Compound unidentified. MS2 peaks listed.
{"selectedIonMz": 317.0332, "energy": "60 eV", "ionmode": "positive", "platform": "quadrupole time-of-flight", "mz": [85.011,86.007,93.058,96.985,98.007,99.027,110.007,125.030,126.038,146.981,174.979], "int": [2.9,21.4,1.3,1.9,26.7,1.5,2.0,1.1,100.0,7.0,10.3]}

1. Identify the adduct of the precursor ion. [M+H]+
2. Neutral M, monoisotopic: 316.0249
3. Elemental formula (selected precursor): C13H12ClF2N2OS+
4. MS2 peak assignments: 146.981 C6H2ClF2+, 126.038 C6H8NS+
5. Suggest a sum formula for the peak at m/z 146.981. C6H2ClF2+
6. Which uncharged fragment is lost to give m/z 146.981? C7H10N2OS
7. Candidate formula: C13H11ClF2N2OS
8. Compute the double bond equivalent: 8
9. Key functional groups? amide, benzene ring, thiazole, aryl fluoride, aryl chloride
10. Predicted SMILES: c1cc(C(=O)NC(C)(C)c2nccs2)c(F)c(Cl)c1F
